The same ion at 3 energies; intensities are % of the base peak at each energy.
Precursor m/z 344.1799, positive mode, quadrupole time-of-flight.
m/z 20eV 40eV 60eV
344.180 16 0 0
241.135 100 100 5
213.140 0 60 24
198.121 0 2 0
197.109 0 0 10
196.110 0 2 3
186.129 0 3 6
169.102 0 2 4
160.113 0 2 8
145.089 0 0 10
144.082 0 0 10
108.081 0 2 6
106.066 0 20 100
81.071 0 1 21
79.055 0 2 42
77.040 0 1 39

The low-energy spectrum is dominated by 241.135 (C15H17N2O+), the high-energy spectrum by 106.066 (C7H8N+).
Question: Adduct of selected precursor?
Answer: [M+H]+
Question: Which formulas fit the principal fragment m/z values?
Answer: 241.135 C15H17N2O+; 213.140 C14H17N2+; 145.089 C10H11N+; 106.066 C7H8N+; 81.071 C6H9+; 79.055 C6H7+; 77.040 C6H5+
Question: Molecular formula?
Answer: C19H25N3OS
Question: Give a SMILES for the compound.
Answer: Cc1ccc(C(=O)N2CCSCC2)cc1NC1CCCC(C#N)C1
